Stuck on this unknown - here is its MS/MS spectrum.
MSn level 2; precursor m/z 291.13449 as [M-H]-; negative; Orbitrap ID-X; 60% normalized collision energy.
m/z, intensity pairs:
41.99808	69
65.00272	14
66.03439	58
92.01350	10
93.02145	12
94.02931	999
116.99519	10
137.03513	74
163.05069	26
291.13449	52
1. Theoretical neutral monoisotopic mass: 292.1423
2. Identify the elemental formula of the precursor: C15H19N2O4-
3. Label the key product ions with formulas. 137.03513 C6H5N2O2-; 94.02931 C5H4NO-; 66.03439 C4H4N-; 41.99808 CNO-
4. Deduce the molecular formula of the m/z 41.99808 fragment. CNO-
5. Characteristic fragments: 41.99808 = cyanate
6. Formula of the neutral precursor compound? C15H20N2O4
7. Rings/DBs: 7
8. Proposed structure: O=C(NC1CCOC2(CCOCC2)C1)c1cncc(O)c1
